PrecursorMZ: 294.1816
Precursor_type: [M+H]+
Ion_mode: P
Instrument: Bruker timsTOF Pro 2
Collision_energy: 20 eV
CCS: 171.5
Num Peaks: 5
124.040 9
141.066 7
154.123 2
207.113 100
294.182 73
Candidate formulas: C15H23N3O3 (+1.3 ppm), C10H24ClN7O (+4.2 ppm), C9H24N7O2P (+4.8 ppm), C13H22F3N3O (+9.6 ppm); 13 CHNOPSFCl formulas within 10 ppm
Molecular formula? C15H23N3O3
Composition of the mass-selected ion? C15H24N3O3+
What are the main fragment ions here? 207.113 C11H15N2O2+, 141.066 C6H9N2O2+, 124.040 C6H6NO2+
Tentative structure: Cc1nc(C(=O)NC2CCCC2N2CCC(O)C2)c(C)o1
